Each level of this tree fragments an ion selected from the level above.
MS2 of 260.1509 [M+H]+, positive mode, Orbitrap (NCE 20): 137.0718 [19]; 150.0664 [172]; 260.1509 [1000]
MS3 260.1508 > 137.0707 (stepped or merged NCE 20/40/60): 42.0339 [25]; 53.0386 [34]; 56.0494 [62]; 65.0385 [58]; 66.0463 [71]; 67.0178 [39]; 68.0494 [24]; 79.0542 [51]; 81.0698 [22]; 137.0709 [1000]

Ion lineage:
C13H18N5O+ -(C6H9N3)-> C7H9N2O+
FORMULA: C13H17N5O
SMILES: CNc1ccc(NC(=O)c2c(C)nn(C)c2C)cn1
